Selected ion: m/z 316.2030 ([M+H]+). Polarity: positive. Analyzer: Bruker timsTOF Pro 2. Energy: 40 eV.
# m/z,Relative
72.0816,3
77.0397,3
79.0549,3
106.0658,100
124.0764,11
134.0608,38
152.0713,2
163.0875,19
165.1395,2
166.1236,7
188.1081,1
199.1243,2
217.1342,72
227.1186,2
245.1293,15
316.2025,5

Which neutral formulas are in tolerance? C18H25N3O2 (+3.3 ppm), C13H25F4N3O (+7.5 ppm), C11H22FN9O (+8.2 ppm); 19 CHNOPSFCl formulas within 10 ppm
Composition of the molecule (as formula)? C18H25N3O2
Identified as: 4-ethyl-2-[4-(pyrrolidine-1-carbonyl)piperidine-1-carbonyl]pyridine
Compound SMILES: CCc1ccnc(C(=O)N2CCC(C(=O)N3CCCC3)CC2)c1
